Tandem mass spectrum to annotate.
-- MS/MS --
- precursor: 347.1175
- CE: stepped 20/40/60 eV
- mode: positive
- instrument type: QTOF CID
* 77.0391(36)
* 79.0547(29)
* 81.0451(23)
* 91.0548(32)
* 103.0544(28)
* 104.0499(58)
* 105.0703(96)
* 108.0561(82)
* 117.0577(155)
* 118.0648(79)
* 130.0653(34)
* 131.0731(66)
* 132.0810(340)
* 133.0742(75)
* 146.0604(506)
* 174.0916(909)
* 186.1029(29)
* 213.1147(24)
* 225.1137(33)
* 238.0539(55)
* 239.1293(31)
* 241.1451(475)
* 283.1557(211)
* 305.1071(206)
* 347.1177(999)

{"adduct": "[M+H]+", "neutral_mass": "346.1100", "fragments": "305.1071 C14H17N4O2S+; 174.0916 C11H12NO+; 146.0604 C9H8NO+; 132.0810 C9H10N+; 118.0648 C8H8N+; 117.0577 C8H7N+; 108.0561 C5H6N3+; 105.0703 C8H9+", "diagnostic_ions": "77.0391 = phenyl", "formula": "C16H18N4O3S", "rdbe": "10", "smiles": "CC(=O)N1CCCc2ccc(S(=O)(=O)N(C)c3cccnn3)cc21", "name": "1-acetyl-N-methyl-N-(pyridazin-3-yl)-1,2,3,4-tetrahydroquinoline-7-sulfonamide"}
